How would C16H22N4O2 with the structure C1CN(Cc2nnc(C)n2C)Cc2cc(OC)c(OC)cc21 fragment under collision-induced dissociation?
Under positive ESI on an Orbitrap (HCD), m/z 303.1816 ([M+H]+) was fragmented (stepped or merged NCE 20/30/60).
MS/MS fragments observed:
mz,intensity,formula
164.0831,6,C10H12O2+
165.0909,11,C10H13O2+
174.0913,12,C11H12NO+
175.0991,9,C11H13NO+
177.0910,5,C11H13O2+
178.0988,5,C11H14O2+
206.1175,100,C12H16NO2+
303.1812,14,C16H23N4O2+
